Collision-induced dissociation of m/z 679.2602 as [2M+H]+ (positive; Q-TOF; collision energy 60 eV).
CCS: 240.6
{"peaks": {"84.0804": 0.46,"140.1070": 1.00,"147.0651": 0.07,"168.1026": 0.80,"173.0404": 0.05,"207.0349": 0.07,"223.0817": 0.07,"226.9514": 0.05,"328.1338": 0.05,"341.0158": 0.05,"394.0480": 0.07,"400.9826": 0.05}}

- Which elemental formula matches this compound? C15H21N3O4S
- Ring/double-bond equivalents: 7
- Which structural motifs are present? ester; amide; methoxy; piperidine; thiazole
- Give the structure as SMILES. CCC(=O)N1CCCCC1C(=O)Nc1nc(CC(=O)OC)cs1
